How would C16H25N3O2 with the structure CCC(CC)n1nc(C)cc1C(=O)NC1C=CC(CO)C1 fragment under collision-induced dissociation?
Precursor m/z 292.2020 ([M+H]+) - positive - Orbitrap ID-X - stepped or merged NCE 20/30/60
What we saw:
[
MZ:79.0542 height:181 id:C6H7+
MZ:109.0397 height:296 id:C5H5N2O+
MZ:126.0658 height:791 id:C5H8N3O+
MZ:127.0504 height:999
MZ:128.0930 height:33
MZ:183.1127 height:51
]
